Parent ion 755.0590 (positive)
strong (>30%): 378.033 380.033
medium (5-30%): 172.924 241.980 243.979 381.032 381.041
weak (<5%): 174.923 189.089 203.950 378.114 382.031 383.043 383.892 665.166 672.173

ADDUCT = [2M+H]+
FORMULA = C17H16BrNO4
FRAGMENTS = 378.033 C17H17BrNO4+; 241.980 C9H9BrNO2+; 172.924 C5H2BrO2+
SMILES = C1(c2cccc3c2OCCO3)CCCN1C(=O)c1occc1Br
INSTRUMENT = Bruker timsTOF Pro 2
COLLISION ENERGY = 20/40/60 eV combined
CCS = 232.1
